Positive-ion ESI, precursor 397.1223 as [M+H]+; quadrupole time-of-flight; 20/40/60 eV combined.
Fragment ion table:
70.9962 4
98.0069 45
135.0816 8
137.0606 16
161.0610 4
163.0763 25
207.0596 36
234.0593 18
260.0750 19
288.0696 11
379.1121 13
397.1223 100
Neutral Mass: 396.1144
Precursor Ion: C21H21N2O4S+
Formula: C21H20N2O4S
Groups: amide; methoxy; benzene ring; thiazole
Smiles: COc1ccc2c(c1)OCC(C(=O)Nc1cccc(OCc3cscn3)c1)C2
